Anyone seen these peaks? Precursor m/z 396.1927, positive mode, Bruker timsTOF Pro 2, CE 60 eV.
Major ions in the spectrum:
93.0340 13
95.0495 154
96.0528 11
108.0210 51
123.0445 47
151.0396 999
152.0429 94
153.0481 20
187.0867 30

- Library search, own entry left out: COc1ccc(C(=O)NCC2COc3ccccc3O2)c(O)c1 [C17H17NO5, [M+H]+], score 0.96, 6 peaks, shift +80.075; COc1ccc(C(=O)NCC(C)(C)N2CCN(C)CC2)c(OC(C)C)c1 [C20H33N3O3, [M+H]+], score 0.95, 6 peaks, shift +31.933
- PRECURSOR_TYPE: [M+H]+
- Enter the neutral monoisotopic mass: 395.1845
- Formula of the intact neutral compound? C22H25N3O4
- What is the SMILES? COc1ccc(C(=O)NC(C)Cn2ncc3ccccc3c2=O)c(OC(C)C)c1
